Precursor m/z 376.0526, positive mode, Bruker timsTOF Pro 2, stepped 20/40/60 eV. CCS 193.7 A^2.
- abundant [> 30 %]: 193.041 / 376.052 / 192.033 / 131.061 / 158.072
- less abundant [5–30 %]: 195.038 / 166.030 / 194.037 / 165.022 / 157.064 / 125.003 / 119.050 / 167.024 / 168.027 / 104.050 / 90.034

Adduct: [M+H]+
Neutral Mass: 375.0444
Formula: C17H14ClN3O3S
Precursor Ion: C17H15ClN3O3S+
Groups: aniline nitrogen; sulfonamide; benzene ring; pyrazole; aryl chloride
Smiles: O=S(=O)(Nc1ccc(Cl)cc1-n1cccn1)c1ccc2c(c1)CCO2
